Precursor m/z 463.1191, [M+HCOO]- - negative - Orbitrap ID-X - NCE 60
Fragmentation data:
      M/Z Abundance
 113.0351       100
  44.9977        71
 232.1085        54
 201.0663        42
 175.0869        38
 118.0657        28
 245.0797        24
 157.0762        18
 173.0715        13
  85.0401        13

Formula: C20H20ClFN4O3
Smiles: CNC(=O)CNC(=O)c1cccc(NC2CCN(c3ccc(Cl)c(F)c3)C2=O)c1
